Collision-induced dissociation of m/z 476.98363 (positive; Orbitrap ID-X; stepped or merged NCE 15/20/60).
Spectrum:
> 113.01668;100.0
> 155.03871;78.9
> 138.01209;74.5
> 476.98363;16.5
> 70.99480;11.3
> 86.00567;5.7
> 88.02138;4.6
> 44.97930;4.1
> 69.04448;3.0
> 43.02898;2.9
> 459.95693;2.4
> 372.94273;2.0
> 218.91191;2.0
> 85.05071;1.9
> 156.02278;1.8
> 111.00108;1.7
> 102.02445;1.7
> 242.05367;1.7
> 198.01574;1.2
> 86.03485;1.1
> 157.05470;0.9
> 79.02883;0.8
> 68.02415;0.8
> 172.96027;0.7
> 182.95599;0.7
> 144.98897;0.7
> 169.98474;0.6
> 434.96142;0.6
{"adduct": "[M+H]+", "formula": "C14H17BrN6O2S3", "class": "Benzenesulfonamides", "smiles": "NC(N)=Nc1nc(CSCCN=CNS(=O)(=O)c2ccc(Br)cc2)cs1", "name": "Ebrotidine"}
